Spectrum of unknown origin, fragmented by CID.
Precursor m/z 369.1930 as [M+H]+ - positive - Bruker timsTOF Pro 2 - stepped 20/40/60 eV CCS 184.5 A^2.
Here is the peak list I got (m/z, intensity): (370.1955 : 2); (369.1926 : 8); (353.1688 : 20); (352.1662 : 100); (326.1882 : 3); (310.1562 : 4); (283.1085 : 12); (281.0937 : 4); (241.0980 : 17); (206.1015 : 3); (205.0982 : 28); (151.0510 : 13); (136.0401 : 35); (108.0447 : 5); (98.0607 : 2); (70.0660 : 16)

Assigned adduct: [M+H]+. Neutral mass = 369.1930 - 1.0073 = 368.1857 Da.
The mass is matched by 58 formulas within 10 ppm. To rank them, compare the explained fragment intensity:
C13H24N10OS +0.5 ppm, 92%
C15H25ClN8O +4.7 ppm, 92%
C13H21FN10O2 +6.6 ppm, 92%
C20H24N4O3 +2.4 ppm, 91%
C14H25N8O2P +5.2 ppm, 85%
Equal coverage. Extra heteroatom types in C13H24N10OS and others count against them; C20H24N4O3 stands (+2.4 ppm, RDBE 11).
Top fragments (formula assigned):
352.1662 C20H22N3O3+, loss of ammonia (H3N)
283.1085 C16H15N2O3+, loss of C4H10N2
241.0980 C14H13N2O2+, loss of C6H12N2O
205.0982 C11H13N2O2+, loss of C9H12N2O
151.0510 C7H7N2O2+, loss of C13H18N2O
136.0401 C7H6NO2+, loss of C13H19N3O
70.0660 C4H8N+, loss of C16H17N3O3; pyrrolinium (proline/pyrrolidine immonium)
Substructures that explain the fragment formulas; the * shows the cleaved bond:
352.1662 *C(=O)c1cc(C(=O)Nc2ccc(CCC(=O)N3CCCC3)cc2)n(C)c1
283.1085 *C(=O)CCc1ccc(NC(=O)c2cc(C(*)=O)cn2C)cc1
241.0980 *Cc1ccc(NC(=O)c2cc(C(*)=O)cn2C)cc1
151.0510 *C(=O)c1cc(C(N)=O)cn1C
Match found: C20H24N4O3 / Cn1cc(C(N)=O)cc1C(=O)Nc1ccc(CCC(=O)N2CCCC2)cc1
